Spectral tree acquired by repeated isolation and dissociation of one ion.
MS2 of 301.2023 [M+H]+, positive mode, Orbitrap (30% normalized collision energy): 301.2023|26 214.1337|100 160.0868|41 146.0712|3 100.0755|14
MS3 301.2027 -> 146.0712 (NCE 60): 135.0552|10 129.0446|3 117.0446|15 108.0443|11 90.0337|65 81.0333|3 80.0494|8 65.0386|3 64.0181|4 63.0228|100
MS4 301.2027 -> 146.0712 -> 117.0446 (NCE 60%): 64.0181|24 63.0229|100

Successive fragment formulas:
C17H25N4O+ -(C9H17NO)-> C8H8N3+ -(CH3N)-> C7H5N2+
1. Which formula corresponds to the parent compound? C17H24N4O
2. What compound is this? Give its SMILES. Cc1nc(N2CCCC(CN3CCOCC3)C2)ccc1C#N
